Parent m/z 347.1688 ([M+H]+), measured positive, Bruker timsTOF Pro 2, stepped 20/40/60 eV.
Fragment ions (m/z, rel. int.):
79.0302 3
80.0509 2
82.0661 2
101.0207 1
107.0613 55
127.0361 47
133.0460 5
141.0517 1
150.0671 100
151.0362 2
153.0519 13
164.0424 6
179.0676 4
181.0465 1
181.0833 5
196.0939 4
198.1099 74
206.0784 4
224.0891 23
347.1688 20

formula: C18H20F2N4O
smiles: O=C(NCCc1cnccn1)N1CCCC(c2ccc(F)c(F)c2)C1
name: 3-(3,4-difluorophenyl)-N-[2-(pyrazin-2-yl)ethyl]piperidine-1-carboxamide
